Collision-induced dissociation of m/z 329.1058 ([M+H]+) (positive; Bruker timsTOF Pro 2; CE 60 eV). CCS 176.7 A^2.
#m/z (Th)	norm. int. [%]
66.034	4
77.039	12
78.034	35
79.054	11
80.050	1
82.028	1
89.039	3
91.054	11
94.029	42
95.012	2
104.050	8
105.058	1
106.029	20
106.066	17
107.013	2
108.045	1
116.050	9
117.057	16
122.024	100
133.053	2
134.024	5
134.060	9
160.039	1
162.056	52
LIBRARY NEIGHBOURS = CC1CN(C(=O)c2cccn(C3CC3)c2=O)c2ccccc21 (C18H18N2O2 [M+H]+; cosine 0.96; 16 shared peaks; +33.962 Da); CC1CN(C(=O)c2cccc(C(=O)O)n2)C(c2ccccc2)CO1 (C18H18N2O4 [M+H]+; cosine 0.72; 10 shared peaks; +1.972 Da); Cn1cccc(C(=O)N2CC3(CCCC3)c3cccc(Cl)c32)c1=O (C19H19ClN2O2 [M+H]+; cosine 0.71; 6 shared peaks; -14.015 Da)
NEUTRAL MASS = 328.0979
CANDIDATE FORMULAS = C18H17ClN2O2 (+2.0 ppm), C16H16N4O2S (-2.7 ppm), C10H15F3N4O5 (-2.8 ppm), C16H21FO2S2 (+5.6 ppm); 69 CHNOPSFCl formulas within 10 ppm
FORMULA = C18H17ClN2O2
FRAGMENTS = 162.056 C9H8NO2+; 122.024 C6H4NO2+; 106.029 C6H4NO+; 94.029 C5H4NO+; 78.034 C5H4N+
SMILES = CC1Cc2cc(Cl)ccc2N1C(=O)c1cccn(C2CC2)c1=O
